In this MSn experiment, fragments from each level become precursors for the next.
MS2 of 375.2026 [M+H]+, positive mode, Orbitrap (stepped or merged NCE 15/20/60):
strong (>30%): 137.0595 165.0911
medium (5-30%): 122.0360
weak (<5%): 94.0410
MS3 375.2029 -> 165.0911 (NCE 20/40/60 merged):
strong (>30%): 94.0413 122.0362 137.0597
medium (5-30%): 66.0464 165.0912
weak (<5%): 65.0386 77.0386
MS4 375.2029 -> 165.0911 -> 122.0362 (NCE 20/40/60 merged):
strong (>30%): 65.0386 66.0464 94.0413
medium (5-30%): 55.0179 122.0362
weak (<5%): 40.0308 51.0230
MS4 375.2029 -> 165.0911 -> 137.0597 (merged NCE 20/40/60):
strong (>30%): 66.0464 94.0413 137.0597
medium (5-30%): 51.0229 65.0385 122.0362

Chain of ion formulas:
C19H27N4O4+ -(C9H14N4O2)-> C10H13O2+ -(C3H7)-> C7H6O2+
C19H27N4O4+ -(C9H14N4O2)-> C10H13O2+ -(C2H4)-> C8H9O2+
Formula: C19H26N4O4
Smiles: CCOc1ccc(CNC(=O)N2CCCC(c3nc(C)no3)C2)cc1OC
